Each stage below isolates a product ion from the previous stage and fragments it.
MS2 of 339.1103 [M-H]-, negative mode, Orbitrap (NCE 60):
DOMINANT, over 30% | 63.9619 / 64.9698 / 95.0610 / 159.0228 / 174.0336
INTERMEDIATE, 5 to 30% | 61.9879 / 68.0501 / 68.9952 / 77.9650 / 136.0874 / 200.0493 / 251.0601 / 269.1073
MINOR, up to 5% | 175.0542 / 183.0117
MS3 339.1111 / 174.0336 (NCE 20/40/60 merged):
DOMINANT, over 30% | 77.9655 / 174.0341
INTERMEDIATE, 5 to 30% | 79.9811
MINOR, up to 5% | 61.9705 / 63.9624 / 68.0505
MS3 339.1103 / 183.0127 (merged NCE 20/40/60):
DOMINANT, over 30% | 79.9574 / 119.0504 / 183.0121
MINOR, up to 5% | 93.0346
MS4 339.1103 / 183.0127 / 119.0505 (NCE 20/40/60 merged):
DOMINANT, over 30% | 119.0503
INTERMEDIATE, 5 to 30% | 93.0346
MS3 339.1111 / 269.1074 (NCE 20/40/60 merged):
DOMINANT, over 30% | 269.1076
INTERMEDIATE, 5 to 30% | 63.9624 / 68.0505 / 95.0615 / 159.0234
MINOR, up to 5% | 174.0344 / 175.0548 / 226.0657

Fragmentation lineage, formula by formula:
C12H18F3N4O2S-, minus C7H10F3N gives C5H8N3O2S-
C12H18F3N4O2S-, minus CHF3 gives C11H17N4O2S-
FORMULA	C12H19F3N4O2S
SMILES	C(N1CCC(NS(=O)(=O)c2c(C)cnn2C)CC1)C(F)(F)F
